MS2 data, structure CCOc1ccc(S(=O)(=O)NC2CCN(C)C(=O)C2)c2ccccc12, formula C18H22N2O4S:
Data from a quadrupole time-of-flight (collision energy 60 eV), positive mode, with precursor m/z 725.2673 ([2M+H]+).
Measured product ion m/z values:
STRONG [over 30%] | 159.0450 171.0812 187.0759 235.0431
MEDIUM [5 to 30%] | 143.0501
WEAK [up to 5%] | 189.0920
